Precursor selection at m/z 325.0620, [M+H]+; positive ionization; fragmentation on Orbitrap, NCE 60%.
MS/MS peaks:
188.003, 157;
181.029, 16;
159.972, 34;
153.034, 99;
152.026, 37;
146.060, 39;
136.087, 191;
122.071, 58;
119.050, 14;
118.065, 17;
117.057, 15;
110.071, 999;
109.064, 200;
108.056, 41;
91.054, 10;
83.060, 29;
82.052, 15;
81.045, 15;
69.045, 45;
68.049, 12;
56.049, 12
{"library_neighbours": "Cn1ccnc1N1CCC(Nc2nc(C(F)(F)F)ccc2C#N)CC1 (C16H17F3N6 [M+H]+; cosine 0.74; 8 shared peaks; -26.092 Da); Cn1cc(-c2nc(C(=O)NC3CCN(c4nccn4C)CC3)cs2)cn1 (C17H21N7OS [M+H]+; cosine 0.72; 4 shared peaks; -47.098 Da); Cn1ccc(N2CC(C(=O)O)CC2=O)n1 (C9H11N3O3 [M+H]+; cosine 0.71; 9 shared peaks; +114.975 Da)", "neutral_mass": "324.0545", "formula": "C14H14Cl2N4O", "fragments": "188.003 C8H8Cl2N+, 146.060 C9H8NO+, 136.087 C7H10N3+, 122.071 C6H8N3+, 110.071 C5H8N3+, 109.064 C5H7N3+, 108.056 C5H6N3+, 69.045 C3H5N2+", "smiles": "CC(C(=O)Nc1cc(Cl)ccc1Cl)N1CCn2ccnc21"}
